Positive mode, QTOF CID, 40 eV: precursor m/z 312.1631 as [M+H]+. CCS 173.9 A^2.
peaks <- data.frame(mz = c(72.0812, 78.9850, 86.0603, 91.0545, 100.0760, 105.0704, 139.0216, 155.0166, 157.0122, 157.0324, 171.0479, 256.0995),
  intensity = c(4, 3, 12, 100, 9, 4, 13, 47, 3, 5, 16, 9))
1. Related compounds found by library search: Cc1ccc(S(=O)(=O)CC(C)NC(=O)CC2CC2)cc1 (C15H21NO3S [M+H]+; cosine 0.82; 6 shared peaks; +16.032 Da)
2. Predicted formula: C16H25NO3S
3. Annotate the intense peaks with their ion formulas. 256.0995 C12H18NO3S+; 171.0479 C8H11O2S+; 157.0324 C7H9O2S+; 155.0166 C7H7O2S+; 139.0216 C7H7OS+; 100.0760 C5H10NO+; 91.0545 C7H7+; 86.0603 C4H8NO+
4. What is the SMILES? O1CC(NC(C)CS(=O)(=O)c2ccc(C)cc2)CC1(C)C
